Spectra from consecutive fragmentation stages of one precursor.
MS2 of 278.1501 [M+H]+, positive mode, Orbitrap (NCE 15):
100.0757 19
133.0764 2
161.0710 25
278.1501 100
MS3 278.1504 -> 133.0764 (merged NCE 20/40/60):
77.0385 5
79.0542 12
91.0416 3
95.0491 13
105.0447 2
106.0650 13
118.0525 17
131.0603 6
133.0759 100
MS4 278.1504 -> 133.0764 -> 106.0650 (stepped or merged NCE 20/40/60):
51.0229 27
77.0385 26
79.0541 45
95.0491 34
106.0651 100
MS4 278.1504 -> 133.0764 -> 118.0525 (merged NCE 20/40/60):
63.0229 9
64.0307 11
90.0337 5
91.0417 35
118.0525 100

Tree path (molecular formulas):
C14H20N3O3+ -(C6H11NO3)-> C8H9N2+ -(CHN)-> C7H8N+
C14H20N3O3+ -(C6H11NO3)-> C8H9N2+ -(CH3)-> C7H6N2+
- Which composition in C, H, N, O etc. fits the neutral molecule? C14H19N3O3
- Structure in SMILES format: O=C(O)CCCCNC(=O)C1CCc2ncncc2C1
